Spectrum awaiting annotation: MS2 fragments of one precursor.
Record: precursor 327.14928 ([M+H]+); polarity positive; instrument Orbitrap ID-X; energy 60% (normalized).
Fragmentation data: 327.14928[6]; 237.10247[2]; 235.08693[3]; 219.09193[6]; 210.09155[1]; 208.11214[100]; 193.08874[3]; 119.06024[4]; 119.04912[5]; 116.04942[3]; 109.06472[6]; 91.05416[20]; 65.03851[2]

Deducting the [M+H]+ adduct from the precursor gives 327.14928 - 1.0073 = 326.1420 Da.
Considering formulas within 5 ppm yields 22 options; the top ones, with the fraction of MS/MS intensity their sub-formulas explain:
C22H18N2O +0.3 ppm, 100%
C12H16F2N8O +1.5 ppm, 100%
C19H19FN2O2 -3.2 ppm, 100%
Parsimony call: C22H18N2O (+0.3 ppm, RDBE 15) beats C12H16F2N8O, which covers the fragments equally but needs more heteroatom kinds.
So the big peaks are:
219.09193 C15H11N2+, loss of C7H8O
119.06024 C7H7N2+, loss of C15H12O
91.05416 C7H7+, loss of C15H12N2O
Conclusion: 2-(2-methylphenyl)-3-(3-methylphenyl)-4(3H)-quinazolinone, C22H18N2O, Cc1cccc(-n2c(-c3ccccc3C)nc3ccccc3c2=O)c1.
